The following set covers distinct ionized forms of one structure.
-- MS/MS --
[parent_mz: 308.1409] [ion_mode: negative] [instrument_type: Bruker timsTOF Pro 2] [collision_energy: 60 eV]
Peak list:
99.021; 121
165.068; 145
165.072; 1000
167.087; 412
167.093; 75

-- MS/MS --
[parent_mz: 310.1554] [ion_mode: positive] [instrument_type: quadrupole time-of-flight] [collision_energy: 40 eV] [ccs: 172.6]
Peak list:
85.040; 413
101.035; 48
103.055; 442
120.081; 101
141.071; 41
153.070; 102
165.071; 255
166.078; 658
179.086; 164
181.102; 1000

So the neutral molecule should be 309.1482 from 308.1409 as [M-H]-, 309.1481 from 310.1554 as [M+H]+.
FORMULA	C18H19N3O2
FRAGMENTS	from the [M+H]+ precursor, 181.102 C14H13+; 166.078 C13H10+; 165.071 C13H9+; 103.055 C8H7+; 85.040 C3H5N2O+
SMILES	O=C1NCC(C(=O)NCC(c2ccccc2)c2ccccc2)N1
